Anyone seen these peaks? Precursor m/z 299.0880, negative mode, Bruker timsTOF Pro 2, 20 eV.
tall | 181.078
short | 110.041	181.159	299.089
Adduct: [M-H]-
Neutral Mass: 300.0944
Candidate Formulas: C13H17FN2O3S (+2.9 ppm), C13H20N2O2S2 (-4.5 ppm), C7H18FN6O2PS (+6.4 ppm), C10H21O8P (-7.1 ppm); 49 CHNOPSFCl formulas within 10 ppm
Formula: C13H17FN2O3S
Fragments: 181.078 C9H10FN2O-, 110.041 C6H5FN-
Rdbe: 6
Groups: amide; sulfone; tertiary amine; benzene ring; aryl fluoride
Smiles: CN(CC(=O)Nc1cccc(F)c1)C1CCS(=O)(=O)C1
